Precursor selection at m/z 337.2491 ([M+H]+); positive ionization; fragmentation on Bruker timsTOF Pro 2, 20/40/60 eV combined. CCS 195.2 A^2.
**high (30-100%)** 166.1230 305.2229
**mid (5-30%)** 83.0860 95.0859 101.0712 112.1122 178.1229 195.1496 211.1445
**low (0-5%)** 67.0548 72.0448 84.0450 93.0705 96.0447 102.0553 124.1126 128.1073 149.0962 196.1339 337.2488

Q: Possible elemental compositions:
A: C19H32N2O3 (+1.6 ppm), C18H37ClO3 (-3.9 ppm), C12H29FN8O2 (+6.2 ppm), C19H35ClF2 (+6.8 ppm); 16 CHNOPSFCl formulas within 10 ppm
Q: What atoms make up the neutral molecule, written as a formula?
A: C19H32N2O3
Q: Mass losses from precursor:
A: CH4O (methanol) to 305.2229
Q: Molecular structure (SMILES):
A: C1(C(=O)N2CC(C(=O)NCC3(OC)CCCCC3)C2)CCCCC1
Q: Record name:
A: 1-cyclohexanecarbonyl-N-[(1-methoxycyclohexyl)methyl]azetidine-3-carboxamide
